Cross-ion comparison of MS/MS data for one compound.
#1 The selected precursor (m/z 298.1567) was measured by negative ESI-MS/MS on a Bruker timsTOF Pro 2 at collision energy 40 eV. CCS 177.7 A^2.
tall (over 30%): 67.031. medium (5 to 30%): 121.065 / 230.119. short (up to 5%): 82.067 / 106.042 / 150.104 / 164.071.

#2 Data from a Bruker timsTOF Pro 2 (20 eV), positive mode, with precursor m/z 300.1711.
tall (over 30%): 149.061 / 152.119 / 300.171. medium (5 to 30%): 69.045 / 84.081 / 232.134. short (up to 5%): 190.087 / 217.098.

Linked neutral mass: 299.1640 from 298.1567 as [M-H]-; 299.1638 from 300.1711 as [M+H]+
Molecular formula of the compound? C17H21N3O2. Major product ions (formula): from the [M+H]+ precursor, 232.134 C14H18NO2+, 152.119 C8H14N3+, 149.061 C9H9O2+, 84.081 C5H10N+, 69.045 C3H5N2+. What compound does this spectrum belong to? 5-ethyl-2-[4-(1H-imidazol-1-yl)piperidine-1-carbonyl]phenol. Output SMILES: C1CC(n2ccnc2)CCN1C(=O)c1ccc(CC)cc1O.
